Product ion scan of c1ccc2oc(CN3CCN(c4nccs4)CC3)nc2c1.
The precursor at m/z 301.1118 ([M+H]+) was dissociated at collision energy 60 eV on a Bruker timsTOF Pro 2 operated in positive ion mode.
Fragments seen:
dominant [> 30 %]: 82.065, 100.022, 127.033, 153.049
intermediate [5–30 %]: 80.050, 86.006, 101.017, 111.001
